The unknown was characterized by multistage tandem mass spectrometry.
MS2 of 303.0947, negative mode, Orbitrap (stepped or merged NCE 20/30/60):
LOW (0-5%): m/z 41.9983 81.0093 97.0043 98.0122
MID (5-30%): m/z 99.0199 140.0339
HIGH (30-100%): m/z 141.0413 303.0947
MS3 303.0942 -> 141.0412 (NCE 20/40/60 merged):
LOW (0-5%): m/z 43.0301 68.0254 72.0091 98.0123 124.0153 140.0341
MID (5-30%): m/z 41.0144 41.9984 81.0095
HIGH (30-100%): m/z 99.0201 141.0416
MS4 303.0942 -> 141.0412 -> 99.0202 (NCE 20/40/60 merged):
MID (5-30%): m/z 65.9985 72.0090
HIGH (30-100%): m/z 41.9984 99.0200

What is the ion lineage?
C10H15N4O7- -(C6H10O5)-> C4H5N4O2- -(CH2N2)-> C3H3N2O2-
{"adduct": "[M-H]-", "formula": "C10H16N4O7", "class": "Organooxygen compounds", "smiles": "Nc1nc(=O)c(OC2OC(CO)C(O)C(O)C2O)c(N)[nH]1", "name": "Vicine"}
